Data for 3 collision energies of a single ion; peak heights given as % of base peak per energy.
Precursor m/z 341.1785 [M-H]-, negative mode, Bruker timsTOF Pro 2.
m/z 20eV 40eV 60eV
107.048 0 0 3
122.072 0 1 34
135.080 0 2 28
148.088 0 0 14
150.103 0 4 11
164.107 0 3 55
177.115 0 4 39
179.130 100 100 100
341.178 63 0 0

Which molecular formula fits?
C19H23FN4O
Structural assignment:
[nH]1nc(C2CCN(C(=O)C3CCc4cc(F)ccc43)CC2)nc1CC
